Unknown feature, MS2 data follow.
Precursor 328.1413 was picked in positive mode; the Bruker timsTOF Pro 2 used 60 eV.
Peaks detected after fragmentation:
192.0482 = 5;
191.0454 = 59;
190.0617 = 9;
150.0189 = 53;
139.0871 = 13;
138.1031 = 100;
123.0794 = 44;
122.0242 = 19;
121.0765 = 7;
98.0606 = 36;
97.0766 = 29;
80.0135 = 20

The [M+H]+ assignment implies a neutral mass of 328.1413 - 1.0073 = 327.1340 Da.
Q: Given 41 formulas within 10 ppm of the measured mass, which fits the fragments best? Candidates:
C16H17N5O3 +2.7 ppm, 99%
C11H18ClN9O +5.3 ppm, 100%
C10H18N9O2P +5.9 ppm, 100%
C13H21N5O3S -7.6 ppm, 100%
Rather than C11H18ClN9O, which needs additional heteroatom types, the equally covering C16H17N5O3 is selected (+2.7 ppm, RDBE 11).
Breaking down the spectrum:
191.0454 C9H7N2O3+, loss of C7H11N3
190.0617 C9H8N3O2+, loss of C7H10N2O
138.1031 C7H12N3+, loss of C9H6N2O3
121.0765 C7H9N2+, loss of C9H9N3O3
Substructures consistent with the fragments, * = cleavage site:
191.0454 *C(=O)c1c(C)oc2ncn(C)c(=O)c12
138.1031 *Nc1cc(CC)nc(C)n1
121.0765 *c1cc(CC)nc(C)n1
In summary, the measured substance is CCc1cc(NC(=O)c2c(C)oc3ncn(C)c(=O)c23)nc(C)n1, of composition C16H17N5O3.
